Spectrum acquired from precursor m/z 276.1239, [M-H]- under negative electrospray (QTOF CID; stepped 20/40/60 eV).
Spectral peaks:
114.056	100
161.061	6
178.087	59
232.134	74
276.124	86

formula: C15H19NO4
smiles: COc1cccc(CCC(=O)N2CCC(C(=O)O)C2)c1
